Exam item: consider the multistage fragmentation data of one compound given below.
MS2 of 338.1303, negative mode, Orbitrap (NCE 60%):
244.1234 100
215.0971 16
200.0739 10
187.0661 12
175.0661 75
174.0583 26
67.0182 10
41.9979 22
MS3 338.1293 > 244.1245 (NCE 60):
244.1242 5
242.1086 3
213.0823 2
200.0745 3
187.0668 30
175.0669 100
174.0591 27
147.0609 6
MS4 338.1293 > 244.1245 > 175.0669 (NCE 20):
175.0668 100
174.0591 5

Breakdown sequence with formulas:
C19H17FN3O2- -(C5H2O2)-> C14H15FN3- -(C4H7N)-> C10H8FN2-
Adduct: [M-H]-
Formula: C19H18FN3O2
Smiles: c1cc(-c2cc(C3CCCN(C(=O)c4ccoc4)C3)[nH]n2)ccc1F
Name: 3-[3-(4-FLUOROPHENYL)-1H-PYRAZOL-5-YL]-1-(FURAN-3-CARBONYL)PIPERIDINE
